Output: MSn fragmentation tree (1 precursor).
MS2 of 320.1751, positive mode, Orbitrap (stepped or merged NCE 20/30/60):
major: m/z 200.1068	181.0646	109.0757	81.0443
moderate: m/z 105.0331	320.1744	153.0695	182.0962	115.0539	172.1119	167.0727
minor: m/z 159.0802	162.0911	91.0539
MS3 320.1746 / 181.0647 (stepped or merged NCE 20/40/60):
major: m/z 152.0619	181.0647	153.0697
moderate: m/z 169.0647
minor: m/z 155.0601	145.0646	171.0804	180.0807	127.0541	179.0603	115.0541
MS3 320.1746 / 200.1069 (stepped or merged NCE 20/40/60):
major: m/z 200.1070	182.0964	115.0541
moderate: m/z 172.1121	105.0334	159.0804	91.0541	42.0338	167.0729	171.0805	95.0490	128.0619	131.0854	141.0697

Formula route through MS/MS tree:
C20H22N3O+, minus C7H13N3 gives C13H9O+
Selected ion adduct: [M+H]+. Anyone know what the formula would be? C20H21N3O. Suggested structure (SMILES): CCn1cc(CN(C)C(=O)c2ccc(-c3ccccc3)cc2)cn1. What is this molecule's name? N-[(1-ethyl-1H-pyrazol-4-yl)methyl]-N-methylbiphenyl-4-carboxamide.
